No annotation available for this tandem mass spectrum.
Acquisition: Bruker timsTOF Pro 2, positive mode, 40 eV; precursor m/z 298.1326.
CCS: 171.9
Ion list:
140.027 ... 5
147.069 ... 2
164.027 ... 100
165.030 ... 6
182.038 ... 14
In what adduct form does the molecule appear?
[M+H]+
What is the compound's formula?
C14H20ClN3O2
Give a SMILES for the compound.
O=C(NCC(=O)N(C)CC)c1cc(Cl)ccc1NCC
